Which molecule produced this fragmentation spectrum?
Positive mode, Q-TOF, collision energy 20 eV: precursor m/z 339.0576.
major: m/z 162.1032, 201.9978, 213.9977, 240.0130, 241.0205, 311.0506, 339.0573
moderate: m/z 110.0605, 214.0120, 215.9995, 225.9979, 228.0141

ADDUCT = [M+H]+
NEUTRAL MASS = 338.0491
PRECURSOR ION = C12H16BrN6O+
FRAGMENTS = 240.0130 C9H11BrN3+; 225.9979 C8H9BrN3+; 213.9977 C7H9BrN3+; 201.9978 C6H9BrN3+; 162.1032 C9H12N3+
FORMULA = C12H15BrN6O
RDBE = 8
GROUPS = alcohol; aniline nitrogen; pyrimidine; aryl bromide
SMILES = Cc1nc(C)c(Br)c(N2CC(n3cc(CO)nn3)C2)n1
